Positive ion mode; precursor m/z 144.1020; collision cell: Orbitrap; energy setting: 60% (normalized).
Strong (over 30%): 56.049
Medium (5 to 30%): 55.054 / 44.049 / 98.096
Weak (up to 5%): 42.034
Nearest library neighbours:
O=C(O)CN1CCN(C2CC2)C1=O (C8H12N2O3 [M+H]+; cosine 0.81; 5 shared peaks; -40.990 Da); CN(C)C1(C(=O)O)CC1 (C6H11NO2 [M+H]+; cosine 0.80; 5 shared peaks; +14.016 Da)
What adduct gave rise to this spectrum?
[M+H]+
Formulas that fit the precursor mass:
C7H13NO2 (+0.7 ppm)
Formula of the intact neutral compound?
C7H13NO2
Degrees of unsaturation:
2
Substructure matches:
carboxylic acid, tertiary amine
SMILES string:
CC1CN(C(C)C(=O)O)C1
